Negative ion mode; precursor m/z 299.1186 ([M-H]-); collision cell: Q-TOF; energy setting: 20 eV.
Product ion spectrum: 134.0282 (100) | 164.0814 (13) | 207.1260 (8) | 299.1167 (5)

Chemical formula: C12H20N4O3S. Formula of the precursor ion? C12H19N4O3S-. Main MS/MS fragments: 207.1260 C10H15N4O-, 164.0814 C8H10N3O-, 134.0282 C4H8NO2S-. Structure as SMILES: CC(C)Cn1cc(NC(=O)N2CCS(=O)(=O)CC2)cn1. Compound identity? N-[1-(2-methylpropyl)-1H-pyrazol-4-yl]-1,1-dioxo-1lambda6-thiomorpholine-4-carboxamide.
